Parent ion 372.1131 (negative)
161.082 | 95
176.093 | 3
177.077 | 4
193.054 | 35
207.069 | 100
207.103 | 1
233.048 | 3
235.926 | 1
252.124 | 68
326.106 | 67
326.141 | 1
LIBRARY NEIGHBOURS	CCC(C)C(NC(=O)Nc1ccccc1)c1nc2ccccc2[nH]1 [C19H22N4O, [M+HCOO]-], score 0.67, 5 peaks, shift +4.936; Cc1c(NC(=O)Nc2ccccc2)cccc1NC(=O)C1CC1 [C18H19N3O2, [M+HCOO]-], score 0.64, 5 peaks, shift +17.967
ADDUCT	[M+HCOO]-
FORMULA	C16H17N5OS
SMILES	n1nc(C(C)C)n2nc(SCC(=O)Nc3ccccc3)ccc12
INSTRUMENT	Orbitrap ID-X
COLLISION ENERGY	NCE 20
